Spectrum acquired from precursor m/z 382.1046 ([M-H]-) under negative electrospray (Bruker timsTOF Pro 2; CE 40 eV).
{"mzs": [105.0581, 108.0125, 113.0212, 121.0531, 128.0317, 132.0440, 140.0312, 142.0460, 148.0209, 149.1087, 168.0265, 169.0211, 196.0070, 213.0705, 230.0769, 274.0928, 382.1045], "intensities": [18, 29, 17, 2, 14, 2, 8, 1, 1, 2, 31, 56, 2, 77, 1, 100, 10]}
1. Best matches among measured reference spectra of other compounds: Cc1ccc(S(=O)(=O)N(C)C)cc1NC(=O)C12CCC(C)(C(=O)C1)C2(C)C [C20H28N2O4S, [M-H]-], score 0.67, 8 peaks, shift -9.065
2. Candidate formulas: C17H19F2N3O3S (+0.9 ppm), C14H20F3N3O4S (-2.0 ppm), C17H22ClF4NS (+5.5 ppm), C16H27Cl2NO3S (+7.8 ppm); 133 CHNOPSFCl formulas within 10 ppm
3. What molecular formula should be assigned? C17H19F2N3O3S
4. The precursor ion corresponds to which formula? C17H18F2N3O3S-
5. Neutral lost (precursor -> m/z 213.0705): C8H5F2NO
6. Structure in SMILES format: c1cc(NC(=O)CNc2cc(F)cc(F)c2)cc(S(=O)(=O)N(C)C)c1C
